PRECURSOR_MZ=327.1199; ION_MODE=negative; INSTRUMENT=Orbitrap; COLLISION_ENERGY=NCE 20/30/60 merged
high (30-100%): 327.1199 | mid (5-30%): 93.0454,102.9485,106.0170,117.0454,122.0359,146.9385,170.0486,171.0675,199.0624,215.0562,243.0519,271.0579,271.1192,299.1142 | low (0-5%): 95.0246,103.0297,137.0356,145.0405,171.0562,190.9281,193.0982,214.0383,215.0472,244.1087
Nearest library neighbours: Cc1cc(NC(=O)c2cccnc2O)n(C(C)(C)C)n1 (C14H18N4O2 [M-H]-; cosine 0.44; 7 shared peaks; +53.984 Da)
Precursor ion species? [M-H]-
Candidate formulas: C10H16F4N6O2 (+0.3 ppm), C10H25ClN6S2 (+0.3 ppm), C15H16N6O3 (-3.7 ppm), C15H21F5S (-3.8 ppm), C23H20S (-4.3 ppm); 29 CHNOPSFCl formulas within 5 ppm
Provide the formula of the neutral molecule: C15H16N6O3
Major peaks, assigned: 271.0579 C11H7N6O3-; 244.1087 C13H14N3O2-
Please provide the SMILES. CC(C)(C)OC(=O)c1ccc(-n2[nH]cc(-n3ccnn3)c2=O)nc1
Any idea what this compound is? IOX4
